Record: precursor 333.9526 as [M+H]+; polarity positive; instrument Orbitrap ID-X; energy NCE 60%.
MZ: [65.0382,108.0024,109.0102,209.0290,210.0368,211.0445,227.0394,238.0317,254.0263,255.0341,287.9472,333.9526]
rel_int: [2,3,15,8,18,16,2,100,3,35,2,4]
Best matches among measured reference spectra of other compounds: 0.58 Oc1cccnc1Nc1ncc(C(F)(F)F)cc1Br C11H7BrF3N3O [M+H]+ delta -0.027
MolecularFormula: C14H8BrNO2S
Class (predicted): Organoheterocyclic compounds / Benzothiazoles
In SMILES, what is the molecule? O=C(O)c1ccc2nc(-c3ccccc3Br)sc2c1
